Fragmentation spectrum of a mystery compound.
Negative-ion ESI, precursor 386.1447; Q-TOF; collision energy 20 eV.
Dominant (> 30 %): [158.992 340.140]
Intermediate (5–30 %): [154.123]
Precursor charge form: [M+HCOO]-
Parent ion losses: CH2O2 (formic acid from the adduct) to 340.140
Molecular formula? C17H24FNO3S
Proposed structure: CC1(C)CCC(C(=O)NCCS(=O)(=O)c2ccc(F)cc2)CC1
Compound: N-[2-(4-fluorobenzenesulfonyl)ethyl]-4,4-dimethylcyclohexane-1-carboxamide
